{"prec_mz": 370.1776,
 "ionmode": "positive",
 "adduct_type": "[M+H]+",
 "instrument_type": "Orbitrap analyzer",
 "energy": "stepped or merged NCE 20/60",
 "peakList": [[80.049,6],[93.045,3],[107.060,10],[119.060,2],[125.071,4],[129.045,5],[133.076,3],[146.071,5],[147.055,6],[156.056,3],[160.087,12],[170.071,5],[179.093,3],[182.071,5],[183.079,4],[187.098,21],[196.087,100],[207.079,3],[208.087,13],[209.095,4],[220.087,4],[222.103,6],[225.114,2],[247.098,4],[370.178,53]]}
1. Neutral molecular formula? C21H19N7
2. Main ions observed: 222.103 C14H12N3+, 208.087 C13H10N3+, 196.087 C12H10N3+, 187.098 C10H11N4+, 182.071 C11H8N3+, 170.071 C10H8N3+, 160.087 C9H10N3+, 146.071 C8H8N3+
3. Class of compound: Naphthyridines
4. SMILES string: Cc1ncc(C)n2nc(C3CC3c3nc4c5cccnc5ccn4c3C)nc12
